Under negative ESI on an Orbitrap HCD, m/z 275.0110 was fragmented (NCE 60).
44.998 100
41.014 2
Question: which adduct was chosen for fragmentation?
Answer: [M+HCOO]-
Question: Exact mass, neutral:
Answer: 230.0126
Question: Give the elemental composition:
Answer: C8H8Cl2N4
Question: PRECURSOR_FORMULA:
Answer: C9H9Cl2N4O2-
Question: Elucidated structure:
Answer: c1(Cl)cccc(C=NN=C(N)N)c1Cl
